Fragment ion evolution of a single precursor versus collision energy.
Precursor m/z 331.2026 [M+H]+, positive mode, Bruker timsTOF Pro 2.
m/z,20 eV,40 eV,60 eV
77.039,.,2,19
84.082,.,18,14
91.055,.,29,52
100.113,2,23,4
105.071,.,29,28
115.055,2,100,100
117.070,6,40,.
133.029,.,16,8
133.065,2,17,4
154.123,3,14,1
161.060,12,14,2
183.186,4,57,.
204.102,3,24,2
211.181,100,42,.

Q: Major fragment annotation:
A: 204.102 C12H14NO2+; 161.060 C10H9O2+; 154.123 C9H16NO+; 133.065 C9H9O+; 133.029 C8H5O2+; 117.070 C9H9+; 115.055 C9H7+; 105.071 C8H9+
Q: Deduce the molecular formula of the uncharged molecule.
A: C19H26N2O3
Q: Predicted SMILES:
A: CC(C)CN1CCN(C(=O)c2ccccc2OC2CC2)C(C)C1=O
Q: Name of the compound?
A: 4-(2-cyclopropoxybenzoyl)-3-methyl-1-(2-methylpropyl)piperazin-2-one
